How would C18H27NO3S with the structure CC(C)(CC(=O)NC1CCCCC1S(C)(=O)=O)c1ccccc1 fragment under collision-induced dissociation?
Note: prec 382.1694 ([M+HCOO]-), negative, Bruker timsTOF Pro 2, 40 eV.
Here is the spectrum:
- High [> 30 %]: 78.9852
- Mid [5–30 %]: 176.1075,63.9616
- Low [≤ 5 %]: 336.1639
